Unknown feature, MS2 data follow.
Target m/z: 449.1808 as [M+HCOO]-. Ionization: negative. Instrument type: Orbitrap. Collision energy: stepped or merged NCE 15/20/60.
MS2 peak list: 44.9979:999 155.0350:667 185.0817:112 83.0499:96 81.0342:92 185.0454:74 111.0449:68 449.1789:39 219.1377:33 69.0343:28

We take [M+HCOO]-, so the intact neutral weighs 449.1808 - 44.9982 = 404.1826 Da.
Filtering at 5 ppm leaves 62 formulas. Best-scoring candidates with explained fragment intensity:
C17H29ClN4O5 -0.1 ppm, 100%
C16H29N4O6P +0.3 ppm, 100%
C21H31F3S2 +1.7 ppm, 100%
C22H28O7 -2.2 ppm, 100%
C19H28N6S2 +2.3 ppm, 100%
Parsimony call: C22H28O7 (-2.2 ppm, RDBE 9) beats C21H31F3S2, which covers the fragments equally but needs more heteroatom kinds.
Subformula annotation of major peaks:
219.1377 C14H19O2-, loss of C9H10O7
155.0350 C7H7O4-, loss of C16H22O5
111.0449 C6H7O2-, loss of C17H22O7
83.0499 C5H7O-, loss of C18H22O8
81.0342 C5H5O-, loss of C18H24O8
44.9979 CHO2-, loss of C22H28O7
Fragment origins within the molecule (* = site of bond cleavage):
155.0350 *OC(=O)C=CC=CC(=O)OC
111.0449 *C=CC=CC(=O)OC
In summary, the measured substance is COC(=O)C=CC=CC(=O)OC1C=C2COC(=O)C2(O)C2(C)CCCC(C)(C)C12, of composition C22H28O7.
